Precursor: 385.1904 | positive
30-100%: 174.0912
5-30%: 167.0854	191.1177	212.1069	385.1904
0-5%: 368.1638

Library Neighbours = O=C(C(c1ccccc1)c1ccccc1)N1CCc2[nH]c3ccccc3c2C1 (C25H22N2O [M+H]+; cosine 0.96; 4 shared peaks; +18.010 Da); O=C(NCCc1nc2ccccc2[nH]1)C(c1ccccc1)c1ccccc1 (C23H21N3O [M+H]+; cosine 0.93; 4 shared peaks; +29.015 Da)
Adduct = [M+H]+
Candidate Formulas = C25H24N2O2 (-1.7 ppm), C16H32O8S (+3.5 ppm), C12H23F3N8O3 (-3.6 ppm); 43 CHNOPSFCl formulas within 5 ppm
Formula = C25H24N2O2
Fragments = 368.1638 C25H22NO2+, 212.1069 C14H14NO+, 191.1177 C11H15N2O+, 174.0912 C11H12NO+, 167.0854 C13H11+
Class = Benzene and substituted derivatives / Diphenylmethanes
Smiles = COc1ccc2[nH]cc(CCNC(=O)C(c3ccccc3)c3ccccc3)c2c1
Instrument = Orbitrap ID-X
Collision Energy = NCE 20
